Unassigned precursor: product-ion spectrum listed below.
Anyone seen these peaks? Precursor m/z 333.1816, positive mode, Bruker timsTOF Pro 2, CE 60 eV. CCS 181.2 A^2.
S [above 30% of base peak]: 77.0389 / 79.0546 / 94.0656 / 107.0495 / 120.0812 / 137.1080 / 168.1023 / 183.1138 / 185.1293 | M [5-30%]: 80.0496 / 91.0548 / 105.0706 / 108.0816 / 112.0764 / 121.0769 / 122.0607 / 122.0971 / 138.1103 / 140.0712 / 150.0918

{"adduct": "[M+H]+", "precursor_ion": "C18H25N2O4+", "fragments": "185.1293 C9H17N2O2+, 183.1138 C9H15N2O2+, 137.1080 C8H13N2+, 120.0812 C8H10N+, 77.0389 C6H5+", "diagnostic_ions": "77.0389 = phenyl", "formula": "C18H24N2O4", "groups": "amide; lactam; alcohol; benzene ring; piperidine", "smiles": "O=C(CCOc1ccccc1)N1CCC2(CC1)CC(O)CNC2=O"}
